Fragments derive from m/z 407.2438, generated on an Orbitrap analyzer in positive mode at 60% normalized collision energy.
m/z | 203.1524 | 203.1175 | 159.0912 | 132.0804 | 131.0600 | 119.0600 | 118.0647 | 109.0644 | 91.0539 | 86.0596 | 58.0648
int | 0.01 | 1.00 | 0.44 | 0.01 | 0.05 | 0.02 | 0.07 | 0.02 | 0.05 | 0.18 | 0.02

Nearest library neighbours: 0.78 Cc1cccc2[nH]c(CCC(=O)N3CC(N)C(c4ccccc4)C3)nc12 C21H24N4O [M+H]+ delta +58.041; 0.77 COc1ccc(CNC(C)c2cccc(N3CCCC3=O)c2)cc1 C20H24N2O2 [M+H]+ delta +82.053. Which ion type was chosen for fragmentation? [M+H]+. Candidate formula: C24H30N4O2. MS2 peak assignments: 203.1175 C12H15N2O+; 159.0912 C10H11N2+; 86.0596 C4H8NO+. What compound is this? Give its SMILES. c1cc(N=C(C(=Nc2ccc(C)cc2)N2CCOCC2)N2CCOCC2)ccc1C.
